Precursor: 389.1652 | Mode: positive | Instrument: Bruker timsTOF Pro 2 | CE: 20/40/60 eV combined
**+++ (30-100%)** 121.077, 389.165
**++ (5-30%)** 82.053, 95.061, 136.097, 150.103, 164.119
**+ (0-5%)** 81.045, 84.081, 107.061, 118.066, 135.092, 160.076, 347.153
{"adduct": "[M+H]+", "neutral_mass": "388.1569", "formula": "C19H24N4O3S", "precursor_ion": "C19H25N4O3S+", "fragments": "164.119 C9H14N3+, 160.076 C10H10NO+, 150.103 C8H12N3+, 121.077 C7H9N2+, 118.066 C8H8N+, 107.061 C6H7N2+, 95.061 C5H7N2+, 82.053 C4H6N2+", "smiles": "c1cn2c(n1)CCC(CN(C)S(=O)(=O)c1ccc3c(c1)N(C(C)=O)CC3)C2", "name": "1-acetyl-N-({5H,6H,7H,8H-imidazo[1,2-a]pyridin-6-yl}methyl)-N-methyl-2,3-dihydro-1H-indole-6-sulfonamide"}
